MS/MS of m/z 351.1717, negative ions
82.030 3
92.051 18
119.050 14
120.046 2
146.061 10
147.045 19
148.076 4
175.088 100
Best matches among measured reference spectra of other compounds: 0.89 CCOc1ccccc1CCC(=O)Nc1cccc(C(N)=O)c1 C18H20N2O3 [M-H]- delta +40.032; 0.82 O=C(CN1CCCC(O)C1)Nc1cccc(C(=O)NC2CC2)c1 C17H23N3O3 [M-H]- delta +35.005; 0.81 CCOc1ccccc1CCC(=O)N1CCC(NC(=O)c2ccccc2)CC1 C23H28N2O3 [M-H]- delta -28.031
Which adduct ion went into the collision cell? [M-H]-
Possible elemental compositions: C21H24N2O3 (+0.8 ppm), C18H31ClF2S (-3.8 ppm), C15H29ClN2O5 (+7.0 ppm); 47 CHNOPSFCl formulas within 10 ppm
Chemical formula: C21H24N2O3
Annotate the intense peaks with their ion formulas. 175.088 C10H11N2O-, 147.045 C9H7O2-, 92.051 C6H6N-
Annotation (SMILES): CCOc1ccccc1CCC(=O)Nc1cccc(C(=O)NC2CC2)c1
Instrument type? Bruker timsTOF Pro 2
Energy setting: 40 eV
CCS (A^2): 193.9
